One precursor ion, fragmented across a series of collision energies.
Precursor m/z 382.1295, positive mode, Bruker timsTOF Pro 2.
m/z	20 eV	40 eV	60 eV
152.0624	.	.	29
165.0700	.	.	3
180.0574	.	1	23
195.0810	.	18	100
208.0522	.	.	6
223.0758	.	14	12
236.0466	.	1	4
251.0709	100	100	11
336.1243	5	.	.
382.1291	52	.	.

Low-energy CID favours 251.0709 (C16H11O3+), whereas high-energy CID favours 195.0810 (C14H11O+).
ADDUCT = [M+H]+
FRAGMENTS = 251.0709 C16H11O3+, 223.0758 C15H11O2+, 195.0810 C14H11O+, 180.0574 C13H8O+
FORMULA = C21H19NO6
SMILES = c12cc(OC)ccc1c(-c1ccccc1)c(C(=O)N1CCOC(C(=O)O)C1)o2
